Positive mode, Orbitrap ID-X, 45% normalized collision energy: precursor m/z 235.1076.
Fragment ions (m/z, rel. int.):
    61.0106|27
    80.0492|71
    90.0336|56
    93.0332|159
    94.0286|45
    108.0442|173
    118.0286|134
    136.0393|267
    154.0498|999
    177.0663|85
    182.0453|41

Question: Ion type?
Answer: [M+H-H2O]+
Question: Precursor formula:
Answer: C12H15N2O3+
Question: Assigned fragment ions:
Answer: 177.0663 C9H9N2O2+, 136.0393 C7H6NO2+, 118.0286 C7H4NO+, 108.0442 C6H6NO+, 80.0492 C5H6N+
Question: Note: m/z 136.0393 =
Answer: C7H6NO2+
Question: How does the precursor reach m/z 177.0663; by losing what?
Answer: C3H6O
Question: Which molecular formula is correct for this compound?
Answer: C12H16N2O4
Question: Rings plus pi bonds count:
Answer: 6
Question: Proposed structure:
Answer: Cc1nc(C(=O)N(C)CC(C)O)ccc1C(=O)O
